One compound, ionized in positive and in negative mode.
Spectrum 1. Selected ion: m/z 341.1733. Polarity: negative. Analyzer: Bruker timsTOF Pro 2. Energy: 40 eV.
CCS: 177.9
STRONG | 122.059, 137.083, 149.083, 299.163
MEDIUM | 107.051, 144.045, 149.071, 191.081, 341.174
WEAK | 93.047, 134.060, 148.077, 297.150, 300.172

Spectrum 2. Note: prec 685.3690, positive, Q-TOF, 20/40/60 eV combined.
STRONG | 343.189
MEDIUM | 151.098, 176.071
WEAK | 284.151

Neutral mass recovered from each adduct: 342.1806 from 341.1733 as [M-H]-, 342.1809 from 685.3690 as [2M+H]+.
1. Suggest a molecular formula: C17H22N6O2
2. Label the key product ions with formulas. from the [M-H]- precursor, 299.163 C15H19N6O-; 149.083 C7H9N4-; 144.045 C9H6NO-; 137.083 C6H9N4-; 107.051 C7H7O-
3. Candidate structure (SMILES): CC(=O)NCc1cccc(C(=O)N2CCCC2c2nc(N)n(C)n2)c1
4. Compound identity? N-({3-[2-(5-amino-1-methyl-1H-1,2,4-triazol-3-yl)pyrrolidine-1-carbonyl]phenyl}methyl)acetamide
